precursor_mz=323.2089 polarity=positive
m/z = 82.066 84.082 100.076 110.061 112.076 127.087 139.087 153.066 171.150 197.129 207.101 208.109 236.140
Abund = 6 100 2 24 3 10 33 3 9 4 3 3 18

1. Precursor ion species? [M+H]+
2. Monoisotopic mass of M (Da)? 322.2005
3. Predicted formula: C16H26N4O3
4. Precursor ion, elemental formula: C16H27N4O3+
5. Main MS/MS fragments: 236.140 C12H18N3O2+, 197.129 C10H17N2O2+, 171.150 C9H19N2O+, 139.087 C7H11N2O+, 127.087 C6H11N2O+, 110.061 C6H8NO+, 84.082 C5H10N+, 82.066 C5H8N+
6. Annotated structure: CCc1cc(CNC(=O)N2CCCC2CN2CCOCC2)on1
7. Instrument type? Bruker timsTOF Pro 2
8. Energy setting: 40 eV
